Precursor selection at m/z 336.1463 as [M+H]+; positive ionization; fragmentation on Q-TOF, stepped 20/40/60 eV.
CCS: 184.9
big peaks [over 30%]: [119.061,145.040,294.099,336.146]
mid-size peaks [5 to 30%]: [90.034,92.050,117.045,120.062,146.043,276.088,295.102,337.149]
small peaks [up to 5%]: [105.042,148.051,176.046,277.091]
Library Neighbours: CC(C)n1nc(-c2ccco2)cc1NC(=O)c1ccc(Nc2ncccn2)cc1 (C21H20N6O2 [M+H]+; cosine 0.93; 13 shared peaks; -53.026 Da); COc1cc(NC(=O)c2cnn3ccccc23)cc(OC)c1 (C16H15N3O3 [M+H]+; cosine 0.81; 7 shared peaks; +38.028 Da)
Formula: C18H17N5O2
Precursor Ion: C18H18N5O2+
Rdbe: 13
Smiles: CC(C)n1nc(-c2ccco2)cc1NC(=O)c1cnn2ccccc12
Name: N-[3-(furan-2-yl)-1-(propan-2-yl)-1H-pyrazol-5-yl]pyrazolo[1,5-a]pyridine-3-carboxamide
